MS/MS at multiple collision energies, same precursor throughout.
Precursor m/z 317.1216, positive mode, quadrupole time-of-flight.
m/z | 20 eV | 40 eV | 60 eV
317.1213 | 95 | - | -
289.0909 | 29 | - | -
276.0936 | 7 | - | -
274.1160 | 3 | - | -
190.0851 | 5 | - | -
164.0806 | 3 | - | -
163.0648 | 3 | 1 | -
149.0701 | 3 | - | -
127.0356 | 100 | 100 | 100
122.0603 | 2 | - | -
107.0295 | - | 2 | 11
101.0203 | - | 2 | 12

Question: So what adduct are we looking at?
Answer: [M+H]+
Question: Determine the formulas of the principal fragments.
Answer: 289.0909 C14H11F2N4O+; 127.0356 C7H5F2+; 107.0295 C7H4F+
Question: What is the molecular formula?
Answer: C16H14F2N4O
Question: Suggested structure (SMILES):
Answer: c1(N(Cc2ccc(F)cc2F)C2CC2)ncnc2onc(C)c12
